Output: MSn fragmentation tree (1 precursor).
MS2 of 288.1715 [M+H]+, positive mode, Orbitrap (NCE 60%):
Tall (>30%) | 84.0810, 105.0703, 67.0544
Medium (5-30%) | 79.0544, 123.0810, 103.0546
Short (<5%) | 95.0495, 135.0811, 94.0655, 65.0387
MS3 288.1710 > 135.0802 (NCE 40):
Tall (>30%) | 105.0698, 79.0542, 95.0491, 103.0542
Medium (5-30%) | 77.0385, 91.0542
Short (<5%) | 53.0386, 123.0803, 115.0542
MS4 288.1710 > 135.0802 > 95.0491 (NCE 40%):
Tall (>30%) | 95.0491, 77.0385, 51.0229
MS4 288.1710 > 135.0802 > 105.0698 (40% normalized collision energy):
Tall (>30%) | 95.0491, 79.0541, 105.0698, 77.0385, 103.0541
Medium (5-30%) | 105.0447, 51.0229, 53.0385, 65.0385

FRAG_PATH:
C16H22N3O2+ -(C7H11N3O)-> C9H11O+ -(C3H4)-> C6H7O+
C16H22N3O2+ -(C7H11N3O)-> C9H11O+ -(CH2O)-> C8H9+
Molecular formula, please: C16H21N3O2
What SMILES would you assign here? Cc1ccc(C)c(OCc2nc(C3(N)CCCC3)no2)c1
